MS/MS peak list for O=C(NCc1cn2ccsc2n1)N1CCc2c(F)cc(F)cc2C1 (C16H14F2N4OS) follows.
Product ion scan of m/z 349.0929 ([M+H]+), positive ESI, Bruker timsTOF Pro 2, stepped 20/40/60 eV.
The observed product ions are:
large: 137.017, 180.024 [C7H6N3OS+]
medium: 111.002, 139.014, 349.093 [C16H15F2N4OS+]
small: 153.052 [C9H7F2+], 170.078 [C9H10F2N+], 178.047 [C10H6F2N+], 182.019
Ion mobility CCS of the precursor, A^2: 181.5
